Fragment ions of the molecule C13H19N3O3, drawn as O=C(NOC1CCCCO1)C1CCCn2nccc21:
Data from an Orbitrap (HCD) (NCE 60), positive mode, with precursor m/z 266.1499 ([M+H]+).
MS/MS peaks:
HIGH: 81.044, 94.065, 121.076 | MID: 41.038, 53.038, 67.054, 68.049, 69.044, 80.049, 81.057, 82.052, 95.049, 96.044, 122.035, 122.083, 182.092 | LOW: 69.033, 94.040, 106.052, 119.060
